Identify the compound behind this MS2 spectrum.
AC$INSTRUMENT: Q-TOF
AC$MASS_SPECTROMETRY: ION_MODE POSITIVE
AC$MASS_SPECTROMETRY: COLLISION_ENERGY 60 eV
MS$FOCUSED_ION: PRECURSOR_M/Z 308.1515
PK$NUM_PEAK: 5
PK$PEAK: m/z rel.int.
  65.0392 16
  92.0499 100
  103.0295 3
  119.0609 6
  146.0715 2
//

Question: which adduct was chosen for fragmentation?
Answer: [M+H]+
Question: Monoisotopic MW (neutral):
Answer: 307.1433
Question: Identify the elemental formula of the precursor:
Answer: C17H18N5O+
Question: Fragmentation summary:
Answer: 119.0609 C7H7N2+; 92.0499 C6H6N+
Question: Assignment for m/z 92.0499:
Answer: C6H6N+
Question: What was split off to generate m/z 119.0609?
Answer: C10H11N3O
Question: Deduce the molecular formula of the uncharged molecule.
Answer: C17H17N5O
Question: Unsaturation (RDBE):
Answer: 12
Question: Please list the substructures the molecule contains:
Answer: amide, aniline nitrogen, nitrile, pyridine, piperazine
Question: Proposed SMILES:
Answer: Cc1cccc(C(=O)N2CCN(c3cc(C#N)ccn3)CC2)n1
